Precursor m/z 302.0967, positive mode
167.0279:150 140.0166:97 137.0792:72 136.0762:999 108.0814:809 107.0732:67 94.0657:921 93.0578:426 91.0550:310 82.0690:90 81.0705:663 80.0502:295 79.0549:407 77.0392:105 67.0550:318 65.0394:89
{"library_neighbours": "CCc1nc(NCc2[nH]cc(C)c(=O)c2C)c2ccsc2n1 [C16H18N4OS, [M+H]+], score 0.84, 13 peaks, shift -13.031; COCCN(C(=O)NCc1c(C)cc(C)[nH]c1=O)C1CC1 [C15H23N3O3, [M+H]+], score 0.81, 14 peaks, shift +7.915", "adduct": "[M+H]+", "candidate_formulas": "C23H11N (+0.9 ppm), C13H20NO3PS (-2.4 ppm), C20H12FNO (-2.9 ppm), C15H15N3O2S (+3.1 ppm), C12H14ClF2N5 (-3.8 ppm); 45 CHNOPSFCl formulas within 10 ppm", "formula": "C15H15N3O2S", "precursor_ion": "C15H16N3O2S+", "fragments": "136.0762 C8H10NO+; 108.0814 C7H10N+; 94.0657 C6H8N+", "smiles": "C1CCc2nc(Cn3cnc4c(C)csc4c3=O)oc2C1", "instrument": "Bruker timsTOF Pro 2", "collision_energy": "60 eV", "ccs": "171.2"}
